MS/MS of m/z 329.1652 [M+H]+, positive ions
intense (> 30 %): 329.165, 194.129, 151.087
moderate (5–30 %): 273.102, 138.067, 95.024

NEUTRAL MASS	328.1569
FORMULA	C14H24N4O3S
SMILES	CC(C)(C)n1cc(C(=O)NCCN2CCS(=O)(=O)CC2)cn1
INSTRUMENT	Bruker timsTOF Pro 2
COLLISION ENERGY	20 eV
CCS	186.3
